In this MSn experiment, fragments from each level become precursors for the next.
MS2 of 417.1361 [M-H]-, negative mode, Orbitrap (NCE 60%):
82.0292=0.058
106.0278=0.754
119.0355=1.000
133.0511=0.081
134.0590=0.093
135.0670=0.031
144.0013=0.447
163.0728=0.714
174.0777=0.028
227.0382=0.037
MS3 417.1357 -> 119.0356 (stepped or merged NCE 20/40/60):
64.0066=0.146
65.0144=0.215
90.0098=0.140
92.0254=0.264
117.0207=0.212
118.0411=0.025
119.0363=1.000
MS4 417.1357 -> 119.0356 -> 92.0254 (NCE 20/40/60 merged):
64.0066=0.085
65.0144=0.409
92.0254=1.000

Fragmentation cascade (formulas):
C18H19ClFN8O- -(C13H16ClFN4O)-> C5H3N4- -(CHN)-> C4H2N3-
formula: C18H20ClFN8O
smiles: CCn1nnc2c(N3CCN(CC(=O)Nc4ccc(F)c(Cl)c4)CC3)ncnc21
